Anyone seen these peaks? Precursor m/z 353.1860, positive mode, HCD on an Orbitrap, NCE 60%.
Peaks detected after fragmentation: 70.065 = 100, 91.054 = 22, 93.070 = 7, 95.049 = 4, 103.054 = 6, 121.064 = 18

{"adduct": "[M+H]+", "formula": "C21H24N2O3", "smiles": "CC(NC(=O)C1CCCN1C(=O)Cc1ccccc1)c1cccc(O)c1"}
